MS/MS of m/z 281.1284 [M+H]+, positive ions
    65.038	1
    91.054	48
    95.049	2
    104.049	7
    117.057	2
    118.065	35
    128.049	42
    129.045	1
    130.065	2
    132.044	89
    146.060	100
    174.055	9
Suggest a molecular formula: C17H16N2O2. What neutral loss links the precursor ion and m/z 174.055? C7H9N. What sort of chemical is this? Indoles and derivatives / Indolyl carboxylic acids and derivatives. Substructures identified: carboxylic acid, secondary amine, benzene ring, indole. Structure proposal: O=C(O)C(NCc1ccccc1)c1c[nH]c2ccccc12. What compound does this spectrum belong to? (benzylamino)(1H-indol-3-yl)acetic acid. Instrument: Orbitrap ID-X. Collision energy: NCE 60.
